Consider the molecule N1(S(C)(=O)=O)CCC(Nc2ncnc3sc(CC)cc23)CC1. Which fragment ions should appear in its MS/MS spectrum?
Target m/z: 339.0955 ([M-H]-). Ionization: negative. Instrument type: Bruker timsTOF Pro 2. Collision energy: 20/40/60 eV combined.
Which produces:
strong (>30%): 261.1183 339.0957
medium (5-30%): 162.0169 163.0213 177.0493 178.0449 204.0602
weak (<5%): 78.9863 176.0282 232.0904
CCS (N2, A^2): 182.4
